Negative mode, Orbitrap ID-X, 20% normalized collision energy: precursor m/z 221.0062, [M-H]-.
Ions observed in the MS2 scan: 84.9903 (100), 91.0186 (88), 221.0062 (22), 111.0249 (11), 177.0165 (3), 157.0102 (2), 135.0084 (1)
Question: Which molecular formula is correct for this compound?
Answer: C8H5F3O4
Question: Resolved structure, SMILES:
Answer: O=C(O)c1cccc(O)c1OC(F)(F)F
Question: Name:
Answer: 3-hydroxy-2-(trifluoromethoxy)benzoic acid
